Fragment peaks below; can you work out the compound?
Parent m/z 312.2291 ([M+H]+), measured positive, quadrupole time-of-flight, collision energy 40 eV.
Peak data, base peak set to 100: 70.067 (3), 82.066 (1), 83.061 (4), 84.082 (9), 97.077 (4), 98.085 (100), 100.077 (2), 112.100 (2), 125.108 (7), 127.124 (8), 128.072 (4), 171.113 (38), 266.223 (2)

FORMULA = C16H29N3O3
NAME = 2-{4-[2-(3,5-dimethylpiperidin-1-yl)-2-oxoethyl]piperazin-1-yl}propanoic acid
SMILES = CC1CC(C)CN(C(=O)CN2CCN(C(C)C(=O)O)CC2)C1
